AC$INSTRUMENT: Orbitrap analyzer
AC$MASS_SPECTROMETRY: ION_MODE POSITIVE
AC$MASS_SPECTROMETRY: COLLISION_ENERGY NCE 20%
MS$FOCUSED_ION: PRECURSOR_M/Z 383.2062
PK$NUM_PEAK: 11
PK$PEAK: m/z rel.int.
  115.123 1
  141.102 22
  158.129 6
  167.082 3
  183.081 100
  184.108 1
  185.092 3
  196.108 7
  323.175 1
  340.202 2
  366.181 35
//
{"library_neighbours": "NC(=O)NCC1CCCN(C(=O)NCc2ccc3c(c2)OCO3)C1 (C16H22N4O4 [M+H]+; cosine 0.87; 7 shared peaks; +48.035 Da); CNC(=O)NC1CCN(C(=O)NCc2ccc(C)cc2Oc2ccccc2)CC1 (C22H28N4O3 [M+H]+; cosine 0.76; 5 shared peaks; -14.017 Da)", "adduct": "[M+H]+", "candidate_formulas": "C18H32F2O4S (0.0 ppm), C18H30ClF3N2O (-2.5 ppm), C21H26N4O3 (-4.1 ppm); 33 CHNOPSFCl formulas within 5 ppm", "formula": "C21H26N4O3", "precursor_ion": "C21H27N4O3+", "fragments": "366.181 C21H24N3O3+; 183.081 C13H11O+; 141.102 C7H13N2O+", "groups": "urea, benzene ring, piperidine", "smiles": "NC(=O)NCC1CCCN(C(=O)NCc2ccccc2Oc2ccccc2)C1"}
